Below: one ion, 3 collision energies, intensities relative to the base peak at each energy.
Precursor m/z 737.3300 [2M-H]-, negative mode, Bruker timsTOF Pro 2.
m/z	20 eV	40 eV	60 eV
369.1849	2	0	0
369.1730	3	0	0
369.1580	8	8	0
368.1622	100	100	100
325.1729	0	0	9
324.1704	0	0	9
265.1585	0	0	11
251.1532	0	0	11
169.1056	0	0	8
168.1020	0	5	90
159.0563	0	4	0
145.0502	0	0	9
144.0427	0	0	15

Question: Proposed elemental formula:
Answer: C20H23N3O4
Question: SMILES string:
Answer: Cc1nn(CC(=O)N2C(C(=O)O)CC3CCCCC32)c(=O)c2ccccc12
